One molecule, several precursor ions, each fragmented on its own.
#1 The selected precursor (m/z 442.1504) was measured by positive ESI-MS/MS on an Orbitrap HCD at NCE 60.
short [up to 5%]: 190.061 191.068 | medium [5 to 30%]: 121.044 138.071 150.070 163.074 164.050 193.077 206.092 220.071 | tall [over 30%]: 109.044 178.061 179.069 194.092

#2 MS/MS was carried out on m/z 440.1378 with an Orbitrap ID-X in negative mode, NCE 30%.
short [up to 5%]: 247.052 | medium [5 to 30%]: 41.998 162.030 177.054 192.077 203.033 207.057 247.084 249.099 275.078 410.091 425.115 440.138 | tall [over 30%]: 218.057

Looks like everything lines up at 441.1431 from 442.1504 as [M+H]+; 441.1451 from 440.1378 as [M-H]- neutral.
Q: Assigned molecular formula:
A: C21H20FN5O5
Q: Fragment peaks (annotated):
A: from the [M+H]+ precursor, 194.092 C9H12N3O2+; 179.069 C8H9N3O2+; 178.061 C8H8N3O2+; 150.070 C9H9FN+; 109.044 C7H6F+
Q: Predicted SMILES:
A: COc1cc2nc(NC(=O)CN3C(=O)NC(C)(c4ccc(F)cc4)C3=O)[nH]c2cc1OC
